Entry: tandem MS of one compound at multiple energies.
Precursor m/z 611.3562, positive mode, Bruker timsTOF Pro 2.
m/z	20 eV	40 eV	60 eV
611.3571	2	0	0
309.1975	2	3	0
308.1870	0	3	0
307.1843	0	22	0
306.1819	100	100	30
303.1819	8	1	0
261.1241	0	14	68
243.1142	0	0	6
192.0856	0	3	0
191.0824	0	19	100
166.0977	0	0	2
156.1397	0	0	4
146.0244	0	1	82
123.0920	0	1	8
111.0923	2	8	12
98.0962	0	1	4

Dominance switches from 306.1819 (C16H24N3O3+) to 191.0824 (C10H11N2O2+) across the collision energy range.
{"adduct": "[2M+H]+", "fragments": "306.1819 C16H24N3O3+; 261.1241 C14H17N2O3+; 191.0824 C10H11N2O2+; 146.0244 C8H4NO2+", "formula": "C16H23N3O3", "smiles": "CN(C)C(=O)Nc1cccc(C(=O)N2CC(O)C(C)(C)C2)c1"}
